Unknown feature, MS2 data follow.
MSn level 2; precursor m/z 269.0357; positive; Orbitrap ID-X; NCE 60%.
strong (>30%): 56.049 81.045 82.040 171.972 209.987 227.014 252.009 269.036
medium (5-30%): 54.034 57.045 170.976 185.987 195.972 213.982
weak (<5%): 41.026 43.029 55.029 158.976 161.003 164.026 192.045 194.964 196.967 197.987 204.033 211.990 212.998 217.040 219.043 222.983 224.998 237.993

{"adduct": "[M+H]+", "formula": "C11H10Cl2N4", "groups": "aniline nitrogen; benzene ring; pyrimidine; aryl chloride", "smiles": "CNc1cc(-c2cccc(Cl)c2Cl)nc(N)n1"}
